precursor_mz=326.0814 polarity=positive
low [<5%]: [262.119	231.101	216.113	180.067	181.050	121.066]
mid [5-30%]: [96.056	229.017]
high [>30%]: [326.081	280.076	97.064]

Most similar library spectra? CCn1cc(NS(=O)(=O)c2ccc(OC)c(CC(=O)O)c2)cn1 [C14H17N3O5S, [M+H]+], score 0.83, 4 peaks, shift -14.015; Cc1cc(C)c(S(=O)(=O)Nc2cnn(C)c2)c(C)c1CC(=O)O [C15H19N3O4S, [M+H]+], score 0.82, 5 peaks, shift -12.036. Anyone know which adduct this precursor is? [M+H]+. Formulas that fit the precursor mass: C13H15N3O5S (+2.7 ppm), C14H16FN3OS2 (+6.9 ppm), C13H22Cl2NO2P (-7.4 ppm), C13H18ClF2NO2S (+8.1 ppm), C19H10F3NO (+8.2 ppm); 75 CHNOPSFCl formulas within 10 ppm. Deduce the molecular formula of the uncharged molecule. C13H15N3O5S. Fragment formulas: 280.076 C12H14N3O3S+, 229.017 C9H9O5S+, 96.056 C4H6N3+. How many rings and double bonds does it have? 8. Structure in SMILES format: COc1ccc(CC(=O)O)cc1S(=O)(=O)Nc1cnn(C)c1. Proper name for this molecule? 2-{4-methoxy-3-[(1-methyl-1H-pyrazol-4-yl)sulfamoyl]phenyl}acetic acid. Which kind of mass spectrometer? Bruker timsTOF Pro 2. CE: 20 eV. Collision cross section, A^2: 167.8.
